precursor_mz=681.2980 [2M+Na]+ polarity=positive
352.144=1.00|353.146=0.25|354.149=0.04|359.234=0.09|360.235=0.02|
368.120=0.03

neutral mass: 329.1540
formula: C18H20FN3O2
instrument: Bruker timsTOF Pro 2
collision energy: 20 eV
ccs: 260.8
